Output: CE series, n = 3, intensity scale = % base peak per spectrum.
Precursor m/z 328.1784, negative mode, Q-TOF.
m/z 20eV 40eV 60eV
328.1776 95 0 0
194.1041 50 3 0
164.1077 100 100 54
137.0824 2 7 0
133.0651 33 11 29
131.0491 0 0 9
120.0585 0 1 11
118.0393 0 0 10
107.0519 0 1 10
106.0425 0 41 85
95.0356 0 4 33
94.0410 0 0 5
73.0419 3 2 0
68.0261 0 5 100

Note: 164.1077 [C10H14NO-] is the top peak at low CE, replaced by 68.0261 [C2H2N3-] once the energy is high.
Q: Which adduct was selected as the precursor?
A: [M-H]-
Q: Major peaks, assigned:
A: 194.1041 C8H12N5O-; 164.1077 C10H14NO-; 133.0651 C9H9O-; 120.0585 C6H6N3-; 106.0425 C5H4N3-; 95.0356 C3H3N4-; 68.0261 C2H2N3-
Q: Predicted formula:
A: C17H23N5O2
Q: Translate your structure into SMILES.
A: N(C(=O)N(C)C(C)Cc1ccc(O)cc1)C1CCCn2ncnc21
